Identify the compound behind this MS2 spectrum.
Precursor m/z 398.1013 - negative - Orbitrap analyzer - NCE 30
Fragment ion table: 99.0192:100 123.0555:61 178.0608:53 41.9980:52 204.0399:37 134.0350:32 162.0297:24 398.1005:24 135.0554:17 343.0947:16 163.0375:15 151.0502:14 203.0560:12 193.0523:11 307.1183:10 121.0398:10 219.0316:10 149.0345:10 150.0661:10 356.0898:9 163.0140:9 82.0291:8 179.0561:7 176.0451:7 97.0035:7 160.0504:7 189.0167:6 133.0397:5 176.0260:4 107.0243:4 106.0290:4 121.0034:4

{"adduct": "[M-H]-", "formula": "C19H18ClN5O3", "groups": "amide, benzene ring, indole, aryl chloride", "smiles": "Cc1nn(CC(=O)NCCc2c[nH]c3ccc(Cl)cc23)c(=O)c2noc(C)c12", "name": "N-[2-(5-CHLORO-1H-INDOL-3-YL)ETHYL]-2-{3,4-DIMETHYL-7-OXO-6H,7H-[1,2]OXAZOLO[3,4-D]PYRIDAZIN-6-YL}ACETAMIDE"}
